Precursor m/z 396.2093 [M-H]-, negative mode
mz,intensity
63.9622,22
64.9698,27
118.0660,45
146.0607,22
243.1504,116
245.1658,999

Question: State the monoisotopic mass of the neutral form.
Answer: 397.2166
Question: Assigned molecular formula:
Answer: C23H28FN3O2
Question: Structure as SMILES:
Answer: Cc1ccc(CNC(=O)C2(C)CCN(C(=O)Nc3ccc(C)c(F)c3)CC2)cc1
Question: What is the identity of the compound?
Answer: N1-(3-FLUORO-4-METHYLPHENYL)-4-METHYL-N4-[(4-METHYLPHENYL)METHYL]PIPERIDINE-1,4-DICARBOXAMIDE
Question: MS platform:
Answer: Orbitrap ID-X
Question: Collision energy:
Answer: NCE 60%
